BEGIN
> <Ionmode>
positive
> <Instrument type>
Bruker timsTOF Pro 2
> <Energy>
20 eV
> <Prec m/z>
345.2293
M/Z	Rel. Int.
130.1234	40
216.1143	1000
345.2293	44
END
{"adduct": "[M+H]+", "formula": "C19H28N4O2", "fragments": "216.1143 C12H14N3O+; 130.1234 C7H16NO+", "rdbe": "8", "groups": "methoxy; urea; benzene ring; piperidine; imidazole", "smiles": "c1ccc2nc(CCNC(=O)N3CCC(C)C(OC)C3)n(CC)c2c1"}
